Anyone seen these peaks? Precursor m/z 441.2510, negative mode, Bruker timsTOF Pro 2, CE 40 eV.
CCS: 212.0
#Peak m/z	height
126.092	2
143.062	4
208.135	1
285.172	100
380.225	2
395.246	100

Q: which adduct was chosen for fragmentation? [M+HCOO]-. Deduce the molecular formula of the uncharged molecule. C23H32N4O2. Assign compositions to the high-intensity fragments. 395.246 C23H31N4O2-; 285.172 C16H21N4O-; 143.062 C9H7N2-. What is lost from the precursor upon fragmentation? CH2O2 (formic acid from the adduct) to 395.246. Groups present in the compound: amide; benzene ring; imidazole. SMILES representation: C1CCCC(C(=O)NC(C(=O)NC(C)c2ccc(-n3ccnc3)cc2)C(C)C)C1.
